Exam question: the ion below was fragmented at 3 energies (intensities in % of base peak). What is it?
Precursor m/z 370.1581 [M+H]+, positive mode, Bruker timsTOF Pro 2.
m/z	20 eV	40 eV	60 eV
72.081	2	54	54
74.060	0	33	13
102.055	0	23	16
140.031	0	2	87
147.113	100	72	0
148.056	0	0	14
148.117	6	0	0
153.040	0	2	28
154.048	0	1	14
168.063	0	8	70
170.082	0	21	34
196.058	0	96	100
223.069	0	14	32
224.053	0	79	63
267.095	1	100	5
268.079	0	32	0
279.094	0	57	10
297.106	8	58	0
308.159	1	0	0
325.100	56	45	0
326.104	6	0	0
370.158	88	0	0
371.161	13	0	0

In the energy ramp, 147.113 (C6H15N2O2+) starts as the base peak and 196.058 (C10H8F2NO+) ends as it.
What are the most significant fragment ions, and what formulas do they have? 325.100 C15H15F2N2O4+, 297.106 C14H15F2N2O3+, 279.094 C14H13F2N2O2+, 268.079 C13H12F2NO3+, 267.095 C13H13F2N2O2+, 224.053 C11H8F2NO2+, 223.069 C11H9F2N2O+, 196.058 C10H8F2NO+. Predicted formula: C17H21F2N3O4. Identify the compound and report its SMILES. CN(C)CCN(CC(=O)O)C(=O)C1CCN(c2ccc(F)c(F)c2)C1=O. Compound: 2-{1-[1-(3,4-difluorophenyl)-2-oxopyrrolidin-3-yl]-N-[2-(dimethylamino)ethyl]formamido}acetic acid.
